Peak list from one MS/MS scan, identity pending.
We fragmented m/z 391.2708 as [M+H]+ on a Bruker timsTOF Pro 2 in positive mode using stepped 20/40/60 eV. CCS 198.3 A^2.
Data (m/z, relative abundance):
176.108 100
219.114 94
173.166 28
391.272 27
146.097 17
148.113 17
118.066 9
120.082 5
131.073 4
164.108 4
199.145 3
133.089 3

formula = C21H34N4O3
smiles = CCC1CN(C(=O)NCc2ccccc2N2CCOCC2)CCN1CCOC
